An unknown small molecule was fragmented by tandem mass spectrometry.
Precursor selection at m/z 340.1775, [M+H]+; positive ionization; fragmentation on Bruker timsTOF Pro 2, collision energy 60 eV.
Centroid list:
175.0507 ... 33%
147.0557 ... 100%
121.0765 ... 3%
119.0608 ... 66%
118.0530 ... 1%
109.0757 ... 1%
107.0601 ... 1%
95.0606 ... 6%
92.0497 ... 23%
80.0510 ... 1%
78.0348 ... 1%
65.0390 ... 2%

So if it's [M+H]+, the molecule itself is 340.1775 - 1.0073 = 339.1702 Da.
How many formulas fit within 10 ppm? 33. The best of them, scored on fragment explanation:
C15H22FN5O3 -1.3 ppm, 100%
C18H21N5O2 +2.1 ppm, 100%
C16H26N3O3P -2.8 ppm, 100%
C13H22ClN9 +4.6 ppm, 100%
C15H25N5O2S -7.9 ppm, 100%
Fragment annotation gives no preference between C18H21N5O2 and C13H22ClN9; C18H21N5O2 is the formula (+2.1 ppm, RDBE 11).
So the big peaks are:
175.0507 C9H7N2O2+, loss of C9H15N3
147.0557 C8H7N2O+, loss of C10H15N3O
121.0765 C7H9N2+, loss of C11H13N3O2
119.0608 C7H7N2+, loss of C11H15N3O2
95.0606 C5H7N2+, loss of C13H15N3O2
92.0497 C6H6N+, loss of C12H16N4O2
So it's Cn1nccc1C1CCN(C(=O)c2ccc3c(c2)[nH]c(=O)n3C)CC1, which fits C18H21N5O2.
